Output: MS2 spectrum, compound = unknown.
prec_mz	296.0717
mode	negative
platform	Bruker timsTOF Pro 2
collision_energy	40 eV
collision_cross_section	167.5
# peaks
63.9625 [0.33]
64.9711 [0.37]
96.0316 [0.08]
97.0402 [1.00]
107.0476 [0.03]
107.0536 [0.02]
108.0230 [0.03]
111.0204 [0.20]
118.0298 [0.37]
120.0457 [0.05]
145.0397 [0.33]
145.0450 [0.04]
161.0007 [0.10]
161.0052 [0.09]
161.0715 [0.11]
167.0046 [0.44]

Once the [M-H]- adduct is accounted for, M = 296.0717 + 1.0073 = 297.0790 Da.
Against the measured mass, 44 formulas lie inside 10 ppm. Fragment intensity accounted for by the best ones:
C11H13FN5O2P -0.4 ppm, 80%
C10H9F2N7O2 +1.3 ppm, 78%
C9H16FN3O5S -1.7 ppm, 75%
C12H15N3O4S +2.2 ppm, 100%
C10H12FN7OS -6.2 ppm, 78%
The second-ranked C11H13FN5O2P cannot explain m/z 64.9711, whereas C12H15N3O4S assigns it as HO2S-.
Best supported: C12H15N3O4S, mass error +2.2 ppm, RDBE 7.
Can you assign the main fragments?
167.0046 C7H5NO2S-, loss of C5H9N2O2
120.0457 C7H6NO-, loss of C5H8N2O3S
118.0298 C7H4NO-, loss of C5H10N2O3S
97.0402 C4H5N2O-, loss of C8H9NO3S
64.9711 HO2S-, loss of C12H13N3O2
63.9625 O2S-, loss of C12H14N3O2
Structural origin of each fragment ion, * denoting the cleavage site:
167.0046 *c1ccc(CNS(*)(=O)=O)cc1
120.0457 *NCc1ccc(O*)cc1
118.0298 *NCc1ccc(O*)cc1
97.0402 *c1c(N)noc1C
The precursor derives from 3-amino-N-[(4-methoxyphenyl)methyl]-5-methyl-1,2-oxazole-4-sulfonamide (C12H15N3O4S), SMILES COc1ccc(CNS(=O)(=O)c2c(N)noc2C)cc1.
